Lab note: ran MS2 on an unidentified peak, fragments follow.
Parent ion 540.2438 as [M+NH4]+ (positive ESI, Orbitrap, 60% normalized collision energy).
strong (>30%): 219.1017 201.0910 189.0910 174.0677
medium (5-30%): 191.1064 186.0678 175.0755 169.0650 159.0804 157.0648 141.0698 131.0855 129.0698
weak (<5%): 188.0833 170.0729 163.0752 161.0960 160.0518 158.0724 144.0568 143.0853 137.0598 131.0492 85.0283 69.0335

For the [M+NH4]+ case the neutral comes to 540.2438 - 18.0338 = 522.2100 Da.
Considering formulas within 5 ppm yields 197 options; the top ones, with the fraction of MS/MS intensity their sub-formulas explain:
C20H27FN10O6 +0.1 ppm, 100%
C28H31FN4O3S -0.2 ppm, 100%
C26H34O11 -0.3 ppm, 100%
C29H37Cl2FO3 -0.8 ppm, 100%
C21H31N8O6P -0.8 ppm, 100%
Equal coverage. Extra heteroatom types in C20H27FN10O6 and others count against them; C26H34O11 stands (-0.3 ppm, RDBE 10).
Candidate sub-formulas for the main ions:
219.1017 C13H15O3+, loss of C13H23NO8
201.0910 C13H13O2+, loss of C13H25NO9
189.0910 C12H13O2+, loss of C14H25NO9
174.0677 C11H10O2+, loss of C15H28NO9
159.0804 C11H11O+, loss of C15H27NO10
157.0648 C11H9O+, loss of C15H29NO10
129.0698 C10H9+, loss of C16H29NO11
Identified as OC1C(OCC2Cc3cc(OC)c(O)cc3C(c3ccc(O)c(OC)c3)C2CO)OC(CO)C(O)C1O (molecular formula C26H34O11).
